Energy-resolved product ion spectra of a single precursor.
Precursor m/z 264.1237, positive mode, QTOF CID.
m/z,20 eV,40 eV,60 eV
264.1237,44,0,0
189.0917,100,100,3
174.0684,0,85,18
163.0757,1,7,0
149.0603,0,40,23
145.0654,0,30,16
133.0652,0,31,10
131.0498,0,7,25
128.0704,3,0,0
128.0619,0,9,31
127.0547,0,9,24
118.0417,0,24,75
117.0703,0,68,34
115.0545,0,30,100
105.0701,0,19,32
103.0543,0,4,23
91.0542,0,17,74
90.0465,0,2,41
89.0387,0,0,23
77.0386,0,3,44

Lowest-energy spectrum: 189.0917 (C12H13O2+) on top. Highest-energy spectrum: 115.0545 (C9H7+) on top.
Adduct	[M+H]+
Fragments	189.0917 C12H13O2+, 174.0684 C11H10O2+, 149.0603 C9H9O2+, 145.0654 C10H9O+, 133.0652 C9H9O+, 131.0498 C9H7O+, 128.0619 C10H8+, 127.0547 C10H7+
Formula	C14H17NO4
Smiles	O=C(O)CN1CCCC1c1cccc2c1OCCO2
